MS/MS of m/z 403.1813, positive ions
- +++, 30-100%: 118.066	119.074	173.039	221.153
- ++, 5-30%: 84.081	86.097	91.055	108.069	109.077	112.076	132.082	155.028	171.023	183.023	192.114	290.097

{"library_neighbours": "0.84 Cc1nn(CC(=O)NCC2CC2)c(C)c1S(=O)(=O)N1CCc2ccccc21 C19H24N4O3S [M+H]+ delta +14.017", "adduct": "[M+H]+", "formula": "C20H26N4O3S", "fragments": "119.074 C8H9N+; 118.066 C8H8N+; 109.077 C6H9N2+", "smiles": "CCN(C(=O)Cn1nc(C)c(S(=O)(=O)N2CCc3ccccc32)c1C)C1CC1", "instrument": "Bruker timsTOF Pro 2", "collision_energy": "40 eV", "ccs": "196.5"}
